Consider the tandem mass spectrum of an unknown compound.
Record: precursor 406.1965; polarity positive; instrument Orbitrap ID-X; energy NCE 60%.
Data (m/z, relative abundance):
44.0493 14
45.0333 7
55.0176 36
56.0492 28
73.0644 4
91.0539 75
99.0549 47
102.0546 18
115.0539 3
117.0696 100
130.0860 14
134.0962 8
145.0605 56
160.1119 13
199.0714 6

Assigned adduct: [M+H]+. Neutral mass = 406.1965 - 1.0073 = 405.1892 Da.
Only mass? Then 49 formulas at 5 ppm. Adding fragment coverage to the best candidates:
C14H28N7O5P +0.7 ppm, 100%
C20H27N3O6 -1.9 ppm, 100%
C13H24FN9O5 +1.9 ppm, 100%
C13H27N9O4S -3.6 ppm, 100%
C18H26F3N3O4 +4.2 ppm, 100%
Equal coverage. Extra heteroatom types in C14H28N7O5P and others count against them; C20H27N3O6 stands (-1.9 ppm, RDBE 9).
Explaining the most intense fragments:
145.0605 C5H9N2O3+, loss of C15H19NO3
117.0696 C9H9+, loss of C11H19N3O6
102.0546 C4H8NO2+, loss of C16H20N2O4
99.0549 C4H7N2O+, loss of C16H21NO5
91.0539 C7H7+, loss of C13H21N3O6; benzyl/tropylium
56.0492 C3H6N+, loss of C17H22N2O6
55.0176 C3H3O+, loss of C17H25N3O5
Into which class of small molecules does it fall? Organic acids and derivatives > Carboxylic acids and derivatives > Amino acids, peptides, and analogues
Confirmed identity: imidapril, C20H27N3O6, CCOC(=O)C(CCc1ccccc1)NC(C)C(=O)N1C(=O)N(C)CC1C(=O)O
